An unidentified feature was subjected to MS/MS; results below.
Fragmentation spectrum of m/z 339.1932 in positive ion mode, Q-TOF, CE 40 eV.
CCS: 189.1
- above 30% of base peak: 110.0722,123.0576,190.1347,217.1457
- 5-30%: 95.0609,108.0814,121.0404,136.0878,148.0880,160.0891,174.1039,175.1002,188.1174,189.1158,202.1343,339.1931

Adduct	[M+H]+
Formula	C18H22N6O
Groups	amide, pyrrolidine
Smiles	Cc1cc(C(=O)N2CC(c3nc(C4CC4)n[nH]3)C(C3CC3)C2)cnn1
